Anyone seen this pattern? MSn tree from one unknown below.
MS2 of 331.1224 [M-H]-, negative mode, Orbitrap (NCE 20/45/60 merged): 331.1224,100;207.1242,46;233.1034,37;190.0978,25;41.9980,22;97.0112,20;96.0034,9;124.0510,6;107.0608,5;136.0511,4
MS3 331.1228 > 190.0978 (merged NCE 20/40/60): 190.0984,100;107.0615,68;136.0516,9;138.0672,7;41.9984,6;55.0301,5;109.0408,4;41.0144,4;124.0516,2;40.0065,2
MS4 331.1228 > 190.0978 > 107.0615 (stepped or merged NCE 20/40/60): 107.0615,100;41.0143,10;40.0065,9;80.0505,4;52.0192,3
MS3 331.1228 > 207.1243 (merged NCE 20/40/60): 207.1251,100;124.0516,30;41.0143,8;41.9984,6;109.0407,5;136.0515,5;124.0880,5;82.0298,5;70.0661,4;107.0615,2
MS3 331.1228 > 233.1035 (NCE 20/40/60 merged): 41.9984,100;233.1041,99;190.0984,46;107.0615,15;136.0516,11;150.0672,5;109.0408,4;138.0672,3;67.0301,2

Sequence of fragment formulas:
C16H19N4O2S- -(C6H7NOS)-> C10H12N3O- -(C4H5NO)-> C6H7N2-
C16H19N4O2S- -(C6H4OS)-> C10H15N4O-
C16H19N4O2S- -(C5H6S)-> C11H13N4O2-
Q: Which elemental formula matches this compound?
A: C16H20N4O2S
Q: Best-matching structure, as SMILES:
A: Cc1cc(=O)nc(N2CCC(NC(=O)Cc3cccs3)CC2)[nH]1
